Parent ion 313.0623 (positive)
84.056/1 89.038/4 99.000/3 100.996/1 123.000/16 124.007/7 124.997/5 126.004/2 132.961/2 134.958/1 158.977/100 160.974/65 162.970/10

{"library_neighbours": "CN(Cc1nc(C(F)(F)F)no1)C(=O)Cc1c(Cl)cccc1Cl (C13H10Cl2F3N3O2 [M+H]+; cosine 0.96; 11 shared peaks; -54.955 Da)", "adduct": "[M+H]+", "formula": "C13H14Cl2N4O", "precursor_ion": "C13H15Cl2N4O+", "name": "2-(2,5-dichlorophenyl)-N-[2-(3-methyl-4H-1,2,4-triazol-4-yl)ethyl]acetamide", "smiles": "Cc1nncn1CCNC(=O)Cc1cc(Cl)ccc1Cl", "instrument": "Bruker timsTOF Pro 2", "collision_energy": "60 eV", "ccs": "164.0"}
